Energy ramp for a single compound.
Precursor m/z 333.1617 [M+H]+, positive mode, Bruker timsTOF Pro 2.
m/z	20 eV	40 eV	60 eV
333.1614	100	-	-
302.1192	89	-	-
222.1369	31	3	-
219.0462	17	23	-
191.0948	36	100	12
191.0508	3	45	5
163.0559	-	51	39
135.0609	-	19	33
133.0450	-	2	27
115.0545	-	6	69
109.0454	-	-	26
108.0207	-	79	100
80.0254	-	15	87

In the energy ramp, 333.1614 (C18H22FN2O3+) starts as the base peak and 108.0207 (C6H4O2+) ends as it.
{"formula": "C18H21FN2O3", "smiles": "CNC1CCCN(C(=O)c2ccc(COc3ccc(F)cc3)o2)C1"}
